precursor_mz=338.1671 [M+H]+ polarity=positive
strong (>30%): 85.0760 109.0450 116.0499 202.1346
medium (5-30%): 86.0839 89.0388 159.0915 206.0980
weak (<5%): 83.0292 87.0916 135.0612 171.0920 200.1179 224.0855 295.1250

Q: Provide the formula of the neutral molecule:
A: C20H20FN3O
Q: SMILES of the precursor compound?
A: N#Cc1ccc(CN2CCN(C(=O)Cc3cccc(F)c3)CC2)cc1
Q: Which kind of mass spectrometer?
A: Bruker timsTOF Pro 2
Q: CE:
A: 40 eV
Q: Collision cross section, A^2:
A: 184.3
